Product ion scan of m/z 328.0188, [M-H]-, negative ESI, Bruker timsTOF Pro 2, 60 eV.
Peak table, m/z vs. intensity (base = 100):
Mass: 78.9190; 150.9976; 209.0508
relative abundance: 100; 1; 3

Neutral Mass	329.0263
Formula	C13H16BrNO4
Fragments	78.9190 Br-
Smiles	COc1cc(Br)ccc1C(=O)NCC(C)(C)C(=O)O
